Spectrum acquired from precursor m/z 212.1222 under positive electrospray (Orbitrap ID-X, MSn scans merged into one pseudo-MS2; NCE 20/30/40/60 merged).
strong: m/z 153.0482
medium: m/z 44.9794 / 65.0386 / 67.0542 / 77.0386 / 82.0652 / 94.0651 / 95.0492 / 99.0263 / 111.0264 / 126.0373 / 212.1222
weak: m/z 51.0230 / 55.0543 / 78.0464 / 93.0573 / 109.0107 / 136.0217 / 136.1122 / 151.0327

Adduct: [M+H]+
Monoisotopic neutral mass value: 211.1143
Identify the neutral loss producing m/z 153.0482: C3H9N
From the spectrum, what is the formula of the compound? C10H17N3S
How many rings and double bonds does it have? 4
Propose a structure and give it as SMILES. CCCNC1CCc2nc(N)sc2C1
